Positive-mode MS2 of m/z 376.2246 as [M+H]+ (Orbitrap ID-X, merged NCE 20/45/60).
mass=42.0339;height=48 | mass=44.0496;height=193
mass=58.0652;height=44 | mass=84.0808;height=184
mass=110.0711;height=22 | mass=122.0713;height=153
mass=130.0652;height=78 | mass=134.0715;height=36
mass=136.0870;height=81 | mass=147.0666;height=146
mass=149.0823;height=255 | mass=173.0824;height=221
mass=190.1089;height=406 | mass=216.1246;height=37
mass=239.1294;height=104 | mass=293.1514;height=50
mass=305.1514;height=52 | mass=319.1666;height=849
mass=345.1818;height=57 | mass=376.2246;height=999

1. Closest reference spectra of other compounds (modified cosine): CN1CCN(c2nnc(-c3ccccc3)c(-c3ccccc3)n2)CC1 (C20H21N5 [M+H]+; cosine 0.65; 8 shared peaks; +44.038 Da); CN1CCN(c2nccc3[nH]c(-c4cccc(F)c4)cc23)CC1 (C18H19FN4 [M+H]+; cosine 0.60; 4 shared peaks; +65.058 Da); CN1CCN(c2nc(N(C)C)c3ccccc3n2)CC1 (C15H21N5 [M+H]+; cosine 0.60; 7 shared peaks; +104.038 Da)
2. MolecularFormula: C21H25N7
3. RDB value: 13
4. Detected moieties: tertiary amine; benzene ring; piperazine; pyrazole; pyrimidine
5. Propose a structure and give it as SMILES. c1ccccc1C=Cc1nc(Nc2cc(C)[nH]n2)cc(N2CCN(C)CC2)n1
